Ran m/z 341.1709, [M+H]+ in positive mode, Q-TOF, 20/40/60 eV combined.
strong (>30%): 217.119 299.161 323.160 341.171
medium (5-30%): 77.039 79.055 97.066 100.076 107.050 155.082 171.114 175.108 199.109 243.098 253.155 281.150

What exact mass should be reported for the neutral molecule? 340.1634. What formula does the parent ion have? C16H25N2O6+. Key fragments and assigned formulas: 323.160 C16H23N2O5+; 299.161 C14H23N2O5+; 281.150 C14H21N2O4+; 217.119 C9H17N2O4+; 175.108 C7H15N2O3+. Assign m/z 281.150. C14H21N2O4+. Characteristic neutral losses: H2O (water) to 323.160, C2H2O (ketene) to 299.161, C2H4O2 (acetic acid) to 281.150. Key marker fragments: 100.076 = methylene-morpholinium. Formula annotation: C16H24N2O6. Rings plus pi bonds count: 6. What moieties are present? carboxylic acid, amide, morpholine. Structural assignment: CC(=O)N(CC(=O)O)CC1CN(C(=O)C2CC3CCC2O3)CCO1. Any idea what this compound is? 2-{N-[(4-{7-oxabicyclo[2.2.1]heptane-2-carbonyl}morpholin-2-yl)methyl]acetamido}acetic acid.
